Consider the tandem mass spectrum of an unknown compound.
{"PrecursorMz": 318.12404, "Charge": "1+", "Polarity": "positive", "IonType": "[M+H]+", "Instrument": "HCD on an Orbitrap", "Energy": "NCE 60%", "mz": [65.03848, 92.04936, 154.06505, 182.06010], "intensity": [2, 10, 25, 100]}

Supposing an [M+H]+ ion, M works out to 318.12404 - 1.0073 = 317.1168 Da.
Accurate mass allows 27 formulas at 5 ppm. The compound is C19H15N3O2 (+1.1 ppm, 14 rings plus double bonds).
Taking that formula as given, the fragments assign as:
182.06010 C12H8NO+, loss of C7H8N2O
154.06505 C11H8N+, loss of C8H8N2O2
92.04936 C6H6N+, loss of C13H10N2O2
Q: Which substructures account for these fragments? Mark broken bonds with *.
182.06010 *CN1C(=O)c2cccc3cccc1c23
92.04936 *Cc1cccnc1
The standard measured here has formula C19H15N3O2 and structure O=C(CN1C(=O)c2cccc3cccc1c23)NCc1cccnc1.
